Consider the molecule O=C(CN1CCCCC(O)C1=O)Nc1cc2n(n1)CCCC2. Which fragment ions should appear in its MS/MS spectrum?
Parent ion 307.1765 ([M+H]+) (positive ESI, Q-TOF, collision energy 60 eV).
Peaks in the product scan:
70.0659 15
85.0656 55
86.0970 6
96.0564 16
96.0817 21
114.0920 100
138.1031 50
148.0882 8
